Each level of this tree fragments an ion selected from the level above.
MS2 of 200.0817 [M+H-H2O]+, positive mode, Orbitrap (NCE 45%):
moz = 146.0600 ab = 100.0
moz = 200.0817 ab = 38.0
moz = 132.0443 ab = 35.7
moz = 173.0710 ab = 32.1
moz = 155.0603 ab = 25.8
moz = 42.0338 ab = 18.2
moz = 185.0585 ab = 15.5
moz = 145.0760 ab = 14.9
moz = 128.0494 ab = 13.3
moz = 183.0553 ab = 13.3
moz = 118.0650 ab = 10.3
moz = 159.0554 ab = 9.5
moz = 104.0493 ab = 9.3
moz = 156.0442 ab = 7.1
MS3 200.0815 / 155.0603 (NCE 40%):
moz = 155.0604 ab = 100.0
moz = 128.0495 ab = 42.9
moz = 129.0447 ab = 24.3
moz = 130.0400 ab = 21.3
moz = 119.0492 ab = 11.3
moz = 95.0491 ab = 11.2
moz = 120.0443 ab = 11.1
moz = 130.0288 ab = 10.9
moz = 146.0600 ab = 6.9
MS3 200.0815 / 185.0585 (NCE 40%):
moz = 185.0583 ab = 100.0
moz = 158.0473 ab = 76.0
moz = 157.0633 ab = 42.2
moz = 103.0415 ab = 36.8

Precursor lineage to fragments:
C11H10N3O+, minus CH3NO gives C10H7N2+
C11H10N3O+, minus CH3 gives C10H7N3O+
1. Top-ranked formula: C11H11N3O2
2. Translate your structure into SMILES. Cn1cc(Nc2ccccc2)c(C(=O)O)n1
